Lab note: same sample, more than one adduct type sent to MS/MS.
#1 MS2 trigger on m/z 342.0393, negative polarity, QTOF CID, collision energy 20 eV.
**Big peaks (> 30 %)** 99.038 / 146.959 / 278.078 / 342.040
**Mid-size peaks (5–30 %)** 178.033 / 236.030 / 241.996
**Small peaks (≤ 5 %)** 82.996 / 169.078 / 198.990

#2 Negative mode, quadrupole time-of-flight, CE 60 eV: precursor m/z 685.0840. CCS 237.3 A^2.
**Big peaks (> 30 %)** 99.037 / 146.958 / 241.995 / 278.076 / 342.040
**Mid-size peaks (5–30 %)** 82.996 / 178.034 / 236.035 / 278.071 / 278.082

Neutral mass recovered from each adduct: 343.0466 from 342.0393 as [M-H]-, 343.0456 from 685.0840 as [2M-H]-.
- Empirical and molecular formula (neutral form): C13H14FN3O3S2
- Write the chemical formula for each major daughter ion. from the [M-H]- precursor, 278.078 C13H13FN3OS-, 241.996 C9H8NO3S2-, 236.030 C10H7FN3OS-, 178.033 C9H8NOS-, 99.038 C4H4FN2-
- Annotation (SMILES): S1(=O)(=O)c2sccc2C(NC(=O)c2n[nH]c(C)c2F)CC1C
